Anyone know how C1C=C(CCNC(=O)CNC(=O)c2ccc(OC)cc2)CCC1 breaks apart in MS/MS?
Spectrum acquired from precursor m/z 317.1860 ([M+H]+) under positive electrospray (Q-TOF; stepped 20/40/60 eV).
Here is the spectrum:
strong (>30%): 135.0451
medium (5-30%): 77.0392 92.0263 107.0499 126.1283 192.0666
weak (<5%): 109.1017
Collision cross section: 184.2
